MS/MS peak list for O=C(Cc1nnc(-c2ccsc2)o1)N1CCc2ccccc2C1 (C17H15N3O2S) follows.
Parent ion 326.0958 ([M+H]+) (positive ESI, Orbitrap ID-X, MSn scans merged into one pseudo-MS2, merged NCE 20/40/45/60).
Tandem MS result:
large (above 30% of base peak): 115.054 [C9H7+] 142.065 [C10H8N+] 160.076 [C10H10NO+] 326.096 [C17H16N3O2S+]. medium (5-30%): 89.038 [C7H5+] 91.054 [C7H7+] 110.990 116.049 [C8H6N+] 117.070 [C9H9+] 122.006 134.096 [C9H12N+] 140.049 [C10H6N+] 145.026 173.021 193.007 [C8H5N2O2S+]. small (below 5%): 63.023 65.038 105.070 [C8H9+] 119.073 [C8H9N+] 150.001 [C7H4NOS+].
